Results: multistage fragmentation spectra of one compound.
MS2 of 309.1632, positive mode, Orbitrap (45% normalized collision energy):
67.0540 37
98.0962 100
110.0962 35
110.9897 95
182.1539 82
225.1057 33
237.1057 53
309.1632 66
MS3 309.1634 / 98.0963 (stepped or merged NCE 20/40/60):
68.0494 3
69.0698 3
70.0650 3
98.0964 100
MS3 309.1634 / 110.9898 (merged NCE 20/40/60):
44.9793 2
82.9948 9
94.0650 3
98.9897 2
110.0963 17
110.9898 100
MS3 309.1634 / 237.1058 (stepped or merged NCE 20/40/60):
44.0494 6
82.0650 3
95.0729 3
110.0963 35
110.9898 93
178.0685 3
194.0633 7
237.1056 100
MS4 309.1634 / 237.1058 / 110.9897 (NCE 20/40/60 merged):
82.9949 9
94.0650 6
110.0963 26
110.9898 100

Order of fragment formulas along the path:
C16H25N2O2S+, minus C10H13NO2S gives C6H12N+
C16H25N2O2S+, minus C11H22N2O gives C5H3OS+
C16H25N2O2S+, minus C4H8O gives C12H17N2OS+, minus C7H14N2 gives C5H3OS+
ADDUCT	[M+H]+
FORMULA	C16H24N2O2S
SMILES	O=C(NCC1CCN(C2CCOCC2)CC1)c1cccs1
